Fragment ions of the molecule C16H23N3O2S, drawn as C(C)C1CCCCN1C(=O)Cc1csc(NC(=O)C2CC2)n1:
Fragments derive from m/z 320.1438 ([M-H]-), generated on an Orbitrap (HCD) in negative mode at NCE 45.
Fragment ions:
minor, <5%: 138.9961 [C5H3N2OS-], 180.0348 [C8H8N2OS-], 204.1126
moderate, 5-30%: 57.9750, 137.9882 [C5H2N2OS-], 207.0218 [C9H7N2O2S-], 320.1418 [C16H22N3O2S-]
major, >30%: 109.0398
